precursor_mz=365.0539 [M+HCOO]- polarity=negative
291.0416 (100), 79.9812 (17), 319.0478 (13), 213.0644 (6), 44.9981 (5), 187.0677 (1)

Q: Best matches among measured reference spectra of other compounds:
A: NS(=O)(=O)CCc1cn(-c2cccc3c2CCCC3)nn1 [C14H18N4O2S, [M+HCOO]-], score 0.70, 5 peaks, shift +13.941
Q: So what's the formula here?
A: C11H11F3N4O2S
Q: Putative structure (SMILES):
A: NS(=O)(=O)CCc1cn(-c2ccccc2C(F)(F)F)nn1
Q: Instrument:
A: Orbitrap ID-X
Q: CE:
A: NCE 20%
